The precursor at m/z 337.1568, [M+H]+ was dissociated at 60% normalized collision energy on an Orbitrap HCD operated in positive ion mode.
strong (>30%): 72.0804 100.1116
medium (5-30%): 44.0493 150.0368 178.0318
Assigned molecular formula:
C17H24N2O3S
Deduce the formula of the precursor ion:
C17H25N2O3S+
Formula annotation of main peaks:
100.1116 C6H14N+, 72.0804 C4H10N+, 44.0493 C2H6N+
Does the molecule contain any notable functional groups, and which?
ester, lactam, tertiary amine, thioether, benzene ring
Q: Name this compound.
2-(diethylamino)ethyl (2-methyl-3-oxo-3,4-dihydro-2H-1,4-benzothiazin-2-yl)acetate
Proposed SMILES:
CCN(CC)CCOC(=O)CC1(C)Sc2ccccc2NC1=O
